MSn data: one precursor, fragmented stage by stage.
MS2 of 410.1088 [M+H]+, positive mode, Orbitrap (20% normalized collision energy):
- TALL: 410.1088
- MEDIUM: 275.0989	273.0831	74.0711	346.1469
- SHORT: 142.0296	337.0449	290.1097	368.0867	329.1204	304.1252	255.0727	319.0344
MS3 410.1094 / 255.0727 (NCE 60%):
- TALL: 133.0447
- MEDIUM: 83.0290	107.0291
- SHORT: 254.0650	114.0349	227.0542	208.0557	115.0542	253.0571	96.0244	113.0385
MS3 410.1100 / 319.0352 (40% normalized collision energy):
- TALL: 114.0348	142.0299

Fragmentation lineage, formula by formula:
C17H18F2N5O3S+, minus C2H9N3O3S gives C15H9F2N2+
C17H18F2N5O3S+, minus C2H9N3O gives C15H9F2N2O2S+
What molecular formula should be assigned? C17H17F2N5O3S
Ontology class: Anilides
Give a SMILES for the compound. CN1C(N)=NC(C)(c2cc(NC(=O)c3ccc(F)cn3)ccc2F)CS1(=O)=O
Compound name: Verubecestat
